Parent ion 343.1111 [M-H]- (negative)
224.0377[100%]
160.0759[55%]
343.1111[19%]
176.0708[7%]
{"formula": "C18H20N2O3S", "fragments": "224.0377 C10H10NO3S-; 160.0759 C10H10NO-", "smiles": "c1(C)cccc(C)c1NS(=O)(=O)c1ccc(C2CNC(=O)C2)cc1", "instrument": "Orbitrap ID-X", "collision_energy": "45% (normalized)"}
